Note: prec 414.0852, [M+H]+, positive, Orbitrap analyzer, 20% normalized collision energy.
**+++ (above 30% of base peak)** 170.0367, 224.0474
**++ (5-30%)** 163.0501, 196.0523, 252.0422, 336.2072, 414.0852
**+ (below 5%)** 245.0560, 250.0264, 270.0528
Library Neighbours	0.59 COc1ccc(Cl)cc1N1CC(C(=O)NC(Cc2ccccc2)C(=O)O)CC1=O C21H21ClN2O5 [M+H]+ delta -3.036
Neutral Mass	413.0778
Formula	C20H16ClN3O5
Fragments	224.0474 C11H11ClNO2+; 196.0523 C10H11ClNO+; 170.0367 C8H9ClNO+
Rdbe	14
Groups	lactam, methoxy, benzene ring, aryl chloride
Smiles	COc1ccc(Cl)cc1N1CC(c2nc(-c3ccc4c(c3)OCO4)no2)CC1=O
